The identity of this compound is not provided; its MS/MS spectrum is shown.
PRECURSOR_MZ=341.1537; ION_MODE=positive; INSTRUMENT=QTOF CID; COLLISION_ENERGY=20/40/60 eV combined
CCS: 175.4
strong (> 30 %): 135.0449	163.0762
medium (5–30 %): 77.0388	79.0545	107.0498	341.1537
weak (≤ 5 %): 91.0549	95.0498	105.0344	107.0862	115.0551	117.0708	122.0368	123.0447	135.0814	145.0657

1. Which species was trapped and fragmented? [M+H]+
2. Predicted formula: C16H24N2O4S
3. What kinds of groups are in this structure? secondary amine; sulfonamide; benzene ring; piperidine
4. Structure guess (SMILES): c12c(CNC3CCCN(S(C)(=O)=O)C3)cccc1OCCCO2
5. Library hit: N-[(3,4-dihydro-2H-1,5-benzodioxepin-6-yl)methyl]-1-methanesulfonylpiperidin-3-amine
